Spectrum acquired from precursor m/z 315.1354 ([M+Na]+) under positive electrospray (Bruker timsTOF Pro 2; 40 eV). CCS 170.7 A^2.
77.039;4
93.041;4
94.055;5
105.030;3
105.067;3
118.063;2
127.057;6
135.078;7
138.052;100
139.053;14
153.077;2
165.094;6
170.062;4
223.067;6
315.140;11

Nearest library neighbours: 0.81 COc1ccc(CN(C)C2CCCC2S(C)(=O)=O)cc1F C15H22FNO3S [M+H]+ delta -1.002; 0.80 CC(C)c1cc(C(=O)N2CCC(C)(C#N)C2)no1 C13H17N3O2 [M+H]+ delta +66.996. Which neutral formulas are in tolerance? C12H22ClFN4O (-1.5 ppm), C12H24N2O4S (+1.7 ppm), C12H25ClN4S (-9.1 ppm); 24 CHNOPSFCl formulas within 10 ppm. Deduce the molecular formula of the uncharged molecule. C12H24N2O4S. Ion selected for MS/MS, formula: C12H24N2NaO4S+. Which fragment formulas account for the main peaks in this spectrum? 138.052 C5H9NNaO2+. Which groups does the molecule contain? ester; methoxy; sulfonamide; piperidine. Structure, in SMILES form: COC(=O)CN(C(C)C)S(=O)(=O)N1CCCC(C)C1.
